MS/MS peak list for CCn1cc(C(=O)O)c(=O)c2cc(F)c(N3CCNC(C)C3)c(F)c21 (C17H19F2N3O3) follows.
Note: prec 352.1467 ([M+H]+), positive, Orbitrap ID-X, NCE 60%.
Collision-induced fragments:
above 30% of base peak: 44.0493 [C2H6N+]	237.0837 [C12H11F2N2O+]	265.1152 [C14H15F2N2O+]
5-30%: 58.0649 [C3H8N+]	194.0650 [C10H8F2N2+]	195.0490 [C10H7F2NO+]	203.0616 [C11H8FN2O+]	217.0774 [C12H10FN2O+]	222.0603 [C11H8F2N2O+]	223.0683 [C11H9F2N2O+]	236.0758 [C12H10F2N2O+]	251.0993 [C13H13F2N2O+]
